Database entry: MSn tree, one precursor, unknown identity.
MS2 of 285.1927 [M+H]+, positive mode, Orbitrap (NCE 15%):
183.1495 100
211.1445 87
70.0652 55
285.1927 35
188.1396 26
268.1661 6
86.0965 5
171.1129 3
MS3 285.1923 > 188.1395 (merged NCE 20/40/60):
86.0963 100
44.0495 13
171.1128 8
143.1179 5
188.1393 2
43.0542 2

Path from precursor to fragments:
C13H25N4O3+ -(C5H7NO)-> C8H18N3O2+
{"formula": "C13H24N4O3", "class": "Carboxylic acids and derivatives / Amino acids, peptides, and analogues", "smiles": "CC(C)CC(NC(=O)C1CCCN1)C(=O)NCC(N)=O", "name": "Melanostatin", "reported_from": "Streptomyces clavifer"}
